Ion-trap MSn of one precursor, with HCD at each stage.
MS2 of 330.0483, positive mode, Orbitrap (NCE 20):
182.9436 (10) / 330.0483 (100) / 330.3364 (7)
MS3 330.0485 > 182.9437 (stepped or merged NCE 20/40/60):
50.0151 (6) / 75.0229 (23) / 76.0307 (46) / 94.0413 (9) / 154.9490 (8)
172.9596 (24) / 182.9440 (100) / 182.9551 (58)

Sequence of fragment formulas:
C17H17BrNO+ -(C10H13N)-> C7H4BrO+
Adduct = [M+H]+
Formula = C17H16BrNO
Smiles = O=C(Nc1cccc2c1CCCC2)c1ccc(Br)cc1
Name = 4-bromo-N-(5,6,7,8-tetrahydronaphthalen-1-yl)benzamide
